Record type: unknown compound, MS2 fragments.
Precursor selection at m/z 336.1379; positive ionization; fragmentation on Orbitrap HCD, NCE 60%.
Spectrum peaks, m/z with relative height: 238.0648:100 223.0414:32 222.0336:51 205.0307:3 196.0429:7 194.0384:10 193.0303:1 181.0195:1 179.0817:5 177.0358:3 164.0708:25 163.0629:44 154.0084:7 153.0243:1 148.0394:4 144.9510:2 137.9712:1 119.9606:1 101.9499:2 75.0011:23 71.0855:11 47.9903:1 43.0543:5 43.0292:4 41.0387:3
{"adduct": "[M+H]+", "formula": "C16H21N3O3S", "groups": "amide, methoxy, benzene ring", "smiles": "CCC(CC)C(=O)Nc1nnc(-c2ccc(OC)c(OC)c2)s1", "name": "N-[5-(3,4-dimethoxyphenyl)-1,3,4-thiadiazol-2-yl]-2-ethylbutanamide"}
